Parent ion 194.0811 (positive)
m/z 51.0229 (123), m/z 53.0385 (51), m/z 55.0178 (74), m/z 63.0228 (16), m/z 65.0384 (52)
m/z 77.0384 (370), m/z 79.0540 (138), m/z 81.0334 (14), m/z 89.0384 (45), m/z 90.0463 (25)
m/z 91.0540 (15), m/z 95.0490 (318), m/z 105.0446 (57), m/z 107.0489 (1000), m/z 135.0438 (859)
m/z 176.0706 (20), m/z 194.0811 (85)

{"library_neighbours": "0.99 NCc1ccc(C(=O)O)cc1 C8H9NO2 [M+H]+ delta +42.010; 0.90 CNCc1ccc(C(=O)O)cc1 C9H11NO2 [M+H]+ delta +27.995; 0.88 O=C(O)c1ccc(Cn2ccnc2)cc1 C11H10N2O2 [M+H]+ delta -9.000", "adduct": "[M+H]+", "candidate_formulas": "C10H11NO3 (-0.4 ppm), C8H13F2NS (+0.8 ppm), C5H12ClN5O (+4.1 ppm)", "formula": "C10H11NO3", "fragments": "135.0438 C8H7O2+, 107.0489 C7H7O+, 77.0384 C6H5+", "smiles": "CC(=O)NCc1ccc(C(=O)O)cc1", "name": "4-(acetamidomethyl)benzoic acid", "instrument": "Orbitrap ID-X, MSn scans merged into one pseudo-MS2", "collision_energy": "NCE 20/30/40/60 merged"}
